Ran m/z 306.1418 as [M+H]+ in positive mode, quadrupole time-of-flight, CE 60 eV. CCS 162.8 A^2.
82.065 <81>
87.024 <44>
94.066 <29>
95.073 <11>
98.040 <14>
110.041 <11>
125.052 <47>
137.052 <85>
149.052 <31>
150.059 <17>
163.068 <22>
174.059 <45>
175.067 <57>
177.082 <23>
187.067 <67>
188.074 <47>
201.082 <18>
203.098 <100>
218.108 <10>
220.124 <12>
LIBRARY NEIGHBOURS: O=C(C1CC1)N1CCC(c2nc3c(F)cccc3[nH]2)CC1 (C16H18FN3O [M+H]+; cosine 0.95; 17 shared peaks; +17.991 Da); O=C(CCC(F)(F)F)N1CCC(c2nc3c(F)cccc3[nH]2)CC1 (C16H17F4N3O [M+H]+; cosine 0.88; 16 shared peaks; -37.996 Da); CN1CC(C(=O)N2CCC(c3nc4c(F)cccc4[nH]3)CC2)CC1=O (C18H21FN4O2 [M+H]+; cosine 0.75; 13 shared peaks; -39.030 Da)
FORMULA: C16H17F2N3O
FRAGMENTS: 203.098 C12H12FN2+, 188.074 C11H9FN2+, 187.067 C11H8FN2+, 177.082 C10H10FN2+, 175.067 C10H8FN2+, 174.059 C10H7FN2+, 87.024 C4H4FO+, 82.065 C5H8N+
GROUPS: amide; benzene ring; piperidine; imidazole; aryl fluoride
SMILES: O=C(C1CC1F)N1CCC(c2nc3c(F)cccc3[nH]2)CC1
